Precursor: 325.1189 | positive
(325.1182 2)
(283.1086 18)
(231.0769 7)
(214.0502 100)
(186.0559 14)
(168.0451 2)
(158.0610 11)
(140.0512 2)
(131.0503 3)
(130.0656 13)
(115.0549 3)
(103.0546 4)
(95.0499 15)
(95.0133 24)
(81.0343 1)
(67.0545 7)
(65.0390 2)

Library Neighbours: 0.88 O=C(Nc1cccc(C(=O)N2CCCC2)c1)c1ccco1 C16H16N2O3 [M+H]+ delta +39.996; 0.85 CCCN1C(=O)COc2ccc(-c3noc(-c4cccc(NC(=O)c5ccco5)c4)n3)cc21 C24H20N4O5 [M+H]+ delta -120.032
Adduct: [M+H-NH3]+
Formula: C18H19N3O4
Fragments: 283.1086 C16H15N2O3+, 214.0502 C12H8NO3+, 186.0559 C11H8NO2+, 95.0499 C6H7O+, 95.0133 C5H3O2+
Smiles: NC(=O)CC(NC(=O)c1cccc(NC(=O)c2ccco2)c1)C1CC1
Instrument: Bruker timsTOF Pro 2
Collision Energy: stepped 20/40/60 eV
Ccs: 179.1
